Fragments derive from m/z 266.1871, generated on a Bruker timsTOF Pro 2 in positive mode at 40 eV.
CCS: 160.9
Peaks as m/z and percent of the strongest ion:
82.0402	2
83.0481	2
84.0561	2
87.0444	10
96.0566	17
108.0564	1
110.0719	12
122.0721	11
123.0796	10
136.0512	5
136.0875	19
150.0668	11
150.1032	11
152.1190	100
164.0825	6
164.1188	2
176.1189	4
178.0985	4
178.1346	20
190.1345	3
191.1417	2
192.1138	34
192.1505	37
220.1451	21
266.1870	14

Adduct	[M+H]+
Candidate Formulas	C14H23N3O2 (+3.0 ppm), C13H28ClNO2 (-3.9 ppm), C11H27N3O2S (-9.7 ppm); 8 CHNOPSFCl formulas within 10 ppm
Formula	C14H23N3O2
Fragments	220.1451 C12H18N3O+, 192.1505 C11H18N3+, 192.1138 C10H14N3O+, 178.1346 C10H16N3+, 152.1190 C8H14N3+, 136.0875 C7H10N3+, 110.0719 C5H8N3+, 96.0566 C4H6N3+
Smiles	CCOC1(c2nnc3n2CC(C)(C)CC3)CCOC1
